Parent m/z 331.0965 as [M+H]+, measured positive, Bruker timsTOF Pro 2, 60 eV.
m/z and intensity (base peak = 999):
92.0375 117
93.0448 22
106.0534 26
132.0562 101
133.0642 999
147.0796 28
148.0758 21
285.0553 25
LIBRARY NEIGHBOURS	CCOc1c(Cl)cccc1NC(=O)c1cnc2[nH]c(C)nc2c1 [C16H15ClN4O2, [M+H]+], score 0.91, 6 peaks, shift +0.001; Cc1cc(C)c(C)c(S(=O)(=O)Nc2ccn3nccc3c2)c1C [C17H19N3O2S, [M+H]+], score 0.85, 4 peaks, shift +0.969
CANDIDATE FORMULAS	C16H15ClN4O2 (+2.6 ppm), C15H20Cl2N2O2 (-2.9 ppm), C19H19FS2 (-6.1 ppm), C17H10N6O2 (+8.2 ppm), C21H15ClN2 (-9.6 ppm); 83 CHNOPSFCl formulas within 10 ppm
FORMULA	C16H15ClN4O2
SMILES	c1cc(Cl)cc(N(C)C(=O)c2cnc3[nH]c(C)nc3c2)c1OC
